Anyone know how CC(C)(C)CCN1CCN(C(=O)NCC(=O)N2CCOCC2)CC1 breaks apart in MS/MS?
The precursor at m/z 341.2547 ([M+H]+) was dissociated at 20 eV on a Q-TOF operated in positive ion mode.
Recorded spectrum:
171.1866 100
226.1921 6
254.1871 10
341.2557 6
